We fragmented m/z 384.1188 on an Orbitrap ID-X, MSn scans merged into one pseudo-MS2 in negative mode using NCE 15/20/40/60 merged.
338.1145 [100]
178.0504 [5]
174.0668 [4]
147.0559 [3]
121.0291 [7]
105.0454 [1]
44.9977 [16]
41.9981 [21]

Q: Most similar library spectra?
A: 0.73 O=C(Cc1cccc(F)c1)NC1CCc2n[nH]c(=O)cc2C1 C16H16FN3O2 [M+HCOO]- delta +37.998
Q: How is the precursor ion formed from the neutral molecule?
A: [M+HCOO]-
Q: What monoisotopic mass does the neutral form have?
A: 339.1219
Q: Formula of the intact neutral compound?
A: C18H17N3O4
Q: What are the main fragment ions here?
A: 338.1145 C18H16N3O4-, 178.0504 C9H8NO3-, 174.0668 C9H8N3O-, 121.0291 C7H5O2-, 44.9977 CHO2-, 41.9981 CNO-
Q: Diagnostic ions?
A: 41.9981 = cyanate
Q: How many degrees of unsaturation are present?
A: 12
Q: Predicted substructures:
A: ester; amide; methoxy; benzene ring; furan; pyrazole
Q: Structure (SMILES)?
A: COC(=O)c1ccc(C(=O)NCc2ccc(-c3ccnn3C)o2)cc1
